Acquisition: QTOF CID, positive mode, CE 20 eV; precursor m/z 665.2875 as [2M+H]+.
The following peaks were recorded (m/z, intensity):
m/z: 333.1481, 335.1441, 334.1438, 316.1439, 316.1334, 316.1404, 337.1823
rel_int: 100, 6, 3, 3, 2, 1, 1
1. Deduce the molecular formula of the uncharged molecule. C14H24N2O5S
2. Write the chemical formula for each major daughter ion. 333.1481 C14H25N2O5S+
3. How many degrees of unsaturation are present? 4
